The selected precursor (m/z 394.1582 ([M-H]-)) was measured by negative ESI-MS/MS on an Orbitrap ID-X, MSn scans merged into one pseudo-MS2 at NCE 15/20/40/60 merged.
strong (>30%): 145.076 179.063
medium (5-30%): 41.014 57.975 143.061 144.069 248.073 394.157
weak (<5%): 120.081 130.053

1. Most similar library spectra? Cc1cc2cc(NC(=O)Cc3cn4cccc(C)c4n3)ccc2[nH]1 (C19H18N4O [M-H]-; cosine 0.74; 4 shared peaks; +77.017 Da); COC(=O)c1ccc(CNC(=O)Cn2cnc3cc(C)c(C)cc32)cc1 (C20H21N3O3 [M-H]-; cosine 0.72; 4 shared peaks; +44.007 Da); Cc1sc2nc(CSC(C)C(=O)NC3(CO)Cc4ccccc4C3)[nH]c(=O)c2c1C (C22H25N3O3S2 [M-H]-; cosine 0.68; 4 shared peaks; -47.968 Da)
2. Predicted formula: C22H25N3O2S
3. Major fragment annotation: 179.063 C9H11N2S-, 145.076 C9H9N2-, 144.069 C9H8N2-, 57.975 CNS-, 41.014 CHN2-
4. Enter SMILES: Cc1cc(C)c(NC(=O)CC2SC(Nc3ccc(C)c(C)c3)=NC2=O)c(C)c1
